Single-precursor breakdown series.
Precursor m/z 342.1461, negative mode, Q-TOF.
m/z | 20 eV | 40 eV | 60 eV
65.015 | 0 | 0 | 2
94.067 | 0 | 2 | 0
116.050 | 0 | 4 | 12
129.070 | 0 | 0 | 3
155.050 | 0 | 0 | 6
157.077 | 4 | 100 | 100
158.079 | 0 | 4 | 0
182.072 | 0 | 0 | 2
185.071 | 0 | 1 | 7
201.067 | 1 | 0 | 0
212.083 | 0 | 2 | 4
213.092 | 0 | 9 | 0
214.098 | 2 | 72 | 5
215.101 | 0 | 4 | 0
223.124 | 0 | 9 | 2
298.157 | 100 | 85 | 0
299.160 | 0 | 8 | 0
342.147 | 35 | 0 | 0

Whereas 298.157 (C17H20N3O2-) is the most intense fragment under gentle conditions, 157.077 (C10H9N2-) prevails under harsh ones.
1. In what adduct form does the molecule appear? [M-H]-
2. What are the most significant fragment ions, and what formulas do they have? 298.157 C17H20N3O2-, 214.098 C12H12N3O-, 157.077 C10H9N2-
3. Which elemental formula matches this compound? C18H21N3O4
4. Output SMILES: Cc1ccc(-c2cc(C(=O)N(CC(=O)O)C3CCOCC3)[nH]n2)cc1
